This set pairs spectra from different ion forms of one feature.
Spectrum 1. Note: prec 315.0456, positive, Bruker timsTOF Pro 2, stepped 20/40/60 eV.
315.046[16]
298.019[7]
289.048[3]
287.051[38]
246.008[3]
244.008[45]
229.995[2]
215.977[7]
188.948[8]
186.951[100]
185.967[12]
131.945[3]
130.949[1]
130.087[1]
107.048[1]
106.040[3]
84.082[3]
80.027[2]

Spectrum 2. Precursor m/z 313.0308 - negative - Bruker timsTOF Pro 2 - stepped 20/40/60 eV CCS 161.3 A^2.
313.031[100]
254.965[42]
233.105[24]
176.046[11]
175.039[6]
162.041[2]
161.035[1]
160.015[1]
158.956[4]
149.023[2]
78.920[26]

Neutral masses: 314.0383 from 315.0456 as [M+H]+, 314.0381 from 313.0308 as [M-H]-.
Question: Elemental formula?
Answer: C11H15BrN4O2
Question: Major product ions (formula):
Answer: from the [M+H]+ precursor, 287.051 C10H16BrN4O+; 244.008 C8H11BrN3O+; 215.977 C6H7BrN3O+; 186.951 C5H4BrN2O+; 185.967 C5H5BrN3+
Question: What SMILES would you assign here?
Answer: Cc1n[nH]c(C(=O)N2CCCNC(=O)C2C)c1Br
